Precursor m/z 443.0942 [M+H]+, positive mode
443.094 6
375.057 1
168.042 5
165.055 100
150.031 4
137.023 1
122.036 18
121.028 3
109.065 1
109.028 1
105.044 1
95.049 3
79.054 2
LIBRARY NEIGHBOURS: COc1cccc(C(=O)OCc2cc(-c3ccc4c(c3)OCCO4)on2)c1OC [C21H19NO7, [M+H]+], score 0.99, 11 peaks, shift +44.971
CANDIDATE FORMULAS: C21H19ClN4O3S (+0.6 ppm), C18H14N6O8 (-0.9 ppm), C14H18F3N4O7P (+0.9 ppm); 178 CHNOPSFCl formulas within 5 ppm
FORMULA: C21H19ClN4O3S
PRECURSOR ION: C21H20ClN4O3S+
SMILES: COc1cccc(C(=O)N(CCn2cccn2)c2nc3c(Cl)cccc3s2)c1OC
INSTRUMENT: Orbitrap ID-X
COLLISION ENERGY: NCE 15/20/60 merged
